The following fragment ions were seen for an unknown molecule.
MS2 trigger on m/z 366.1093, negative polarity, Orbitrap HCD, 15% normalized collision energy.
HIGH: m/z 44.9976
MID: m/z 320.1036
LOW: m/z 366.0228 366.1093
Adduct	[M+HCOO]-
Formula	C13H18F3N3OS
Rdbe	5
Groups	amide; pyrrolidine; thiazole; trifluoromethyl
Smiles	CC(C)(C)NC(=O)C1CCN(c2nc(C(F)(F)F)cs2)C1
